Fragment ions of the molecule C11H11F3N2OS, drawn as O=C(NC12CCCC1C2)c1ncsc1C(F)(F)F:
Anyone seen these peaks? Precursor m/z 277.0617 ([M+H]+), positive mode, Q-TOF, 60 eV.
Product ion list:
151.978;100 C4HF3NS+ / 124.967;81 / 179.973;24 C5HF3NOS+ / 68.995;14 CF3+ / 79.054;7 C6H7+ / 92.995;5 / 153.973;5 / 81.070;5 C6H9+ / 126.963;4 / 74.970;4 / 77.039;3 C6H5+ / 152.962;3
Ion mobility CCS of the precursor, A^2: 153.8
